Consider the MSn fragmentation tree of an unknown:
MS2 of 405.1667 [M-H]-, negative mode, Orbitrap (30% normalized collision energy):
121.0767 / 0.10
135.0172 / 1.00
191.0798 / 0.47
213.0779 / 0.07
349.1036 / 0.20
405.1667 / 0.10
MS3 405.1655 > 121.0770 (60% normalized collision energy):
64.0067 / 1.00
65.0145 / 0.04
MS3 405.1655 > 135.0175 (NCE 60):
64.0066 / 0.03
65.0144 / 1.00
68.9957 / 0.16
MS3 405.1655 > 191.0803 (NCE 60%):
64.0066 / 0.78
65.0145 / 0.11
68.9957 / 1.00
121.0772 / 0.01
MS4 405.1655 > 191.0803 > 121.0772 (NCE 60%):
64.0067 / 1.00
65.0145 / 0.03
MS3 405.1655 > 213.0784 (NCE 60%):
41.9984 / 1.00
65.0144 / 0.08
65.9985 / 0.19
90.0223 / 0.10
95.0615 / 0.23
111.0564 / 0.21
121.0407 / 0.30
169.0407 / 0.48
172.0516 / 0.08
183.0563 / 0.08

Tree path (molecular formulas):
C19H20F3N6O- -(C12H11F3N4O)-> C7H9N2-
C19H20F3N6O- -(C15H18N4O)-> C4H2F3N2-
C19H20F3N6O- -(C11H10N4O)-> C8H10F3N2- -(CHF3)-> C7H9N2-
C19H20F3N6O- -(C8H11F3N2)-> C11H9N4O-
Formula: C19H21F3N6O
Top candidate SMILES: Cc1cc(C)n(-c2ccc(NC(=O)c3cnn(C(C)(C)C)c3C(F)(F)F)cn2)n1
